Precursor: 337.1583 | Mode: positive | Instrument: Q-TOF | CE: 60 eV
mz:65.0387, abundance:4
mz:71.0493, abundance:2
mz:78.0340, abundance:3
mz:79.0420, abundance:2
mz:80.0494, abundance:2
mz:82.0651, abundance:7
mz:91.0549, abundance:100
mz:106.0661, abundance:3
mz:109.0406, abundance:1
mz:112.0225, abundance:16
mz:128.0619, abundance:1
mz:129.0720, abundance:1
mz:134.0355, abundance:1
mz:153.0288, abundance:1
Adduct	[M+H]+
Formula	C17H24N2O3S
Diagnostic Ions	91.0549 = benzyl/tropylium
Groups	amide, sulfonamide, benzene ring, piperidine
Smiles	CN(C(=O)C1CCN(S(=O)(=O)Cc2ccccc2)CC1)C1CC1
